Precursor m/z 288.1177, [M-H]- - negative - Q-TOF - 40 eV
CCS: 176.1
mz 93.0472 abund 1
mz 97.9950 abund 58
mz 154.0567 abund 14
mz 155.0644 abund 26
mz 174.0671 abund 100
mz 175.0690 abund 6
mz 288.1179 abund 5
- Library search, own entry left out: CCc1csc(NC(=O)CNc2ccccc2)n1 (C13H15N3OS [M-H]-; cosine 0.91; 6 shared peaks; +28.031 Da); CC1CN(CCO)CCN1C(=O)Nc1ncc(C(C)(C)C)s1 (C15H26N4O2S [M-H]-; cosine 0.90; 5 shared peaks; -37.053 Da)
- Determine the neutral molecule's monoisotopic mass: 289.1249
- Which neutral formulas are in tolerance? C15H19N3OS (+0.3 ppm), C12H20FN3O2S (-3.6 ppm), C16H20NO2P (+6.3 ppm), C15H16FN3O2 (+8.0 ppm); 25 CHNOPSFCl formulas within 10 ppm
- Formula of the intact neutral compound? C15H19N3OS
- Annotate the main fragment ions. 155.0644 C7H11N2S-, 154.0567 C7H10N2S-, 97.9950 C3H2N2S-
- Groups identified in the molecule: amide, pyridine, thiazole
- SMILES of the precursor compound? CC(C)(C)c1csc(NC(=O)CCc2cccnc2)n1
